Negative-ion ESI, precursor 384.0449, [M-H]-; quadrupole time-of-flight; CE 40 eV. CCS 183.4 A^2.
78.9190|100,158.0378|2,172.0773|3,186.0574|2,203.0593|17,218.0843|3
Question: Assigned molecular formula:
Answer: C16H20BrNO5
Question: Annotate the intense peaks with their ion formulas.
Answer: 218.0843 C12H12NO3-; 203.0593 C11H9NO3-; 172.0773 C11H10NO-; 78.9190 Br-
Question: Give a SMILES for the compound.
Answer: CCCOc1c(Br)cc(C(=O)N2CCCC2C(=O)O)cc1OC
Question: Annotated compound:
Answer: (2R)-1-(3-bromo-5-methoxy-4-propoxybenzoyl)pyrrolidine-2-carboxylic acid
